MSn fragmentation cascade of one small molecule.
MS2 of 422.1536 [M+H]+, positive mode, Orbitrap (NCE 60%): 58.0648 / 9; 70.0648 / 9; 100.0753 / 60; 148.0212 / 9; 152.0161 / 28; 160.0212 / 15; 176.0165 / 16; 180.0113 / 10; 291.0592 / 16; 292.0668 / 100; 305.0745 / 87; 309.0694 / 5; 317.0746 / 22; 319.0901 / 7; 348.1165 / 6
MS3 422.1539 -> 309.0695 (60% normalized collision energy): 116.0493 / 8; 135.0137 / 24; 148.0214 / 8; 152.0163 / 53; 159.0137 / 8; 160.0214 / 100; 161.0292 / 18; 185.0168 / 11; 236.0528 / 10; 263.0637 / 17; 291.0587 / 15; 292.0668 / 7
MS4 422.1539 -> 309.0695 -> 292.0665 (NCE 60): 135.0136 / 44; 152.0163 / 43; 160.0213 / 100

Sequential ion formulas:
C23H24N3O3S+ -(C6H11NO)-> C17H13N2O2S+ -(HO)-> C17H12N2OS+
Formula	C23H23N3O3S
Smiles	ON=c1cc(-c2cc3sccc3cn2)oc2ccc(CCCN3CCOCC3)cc12
Name	Foliglurax
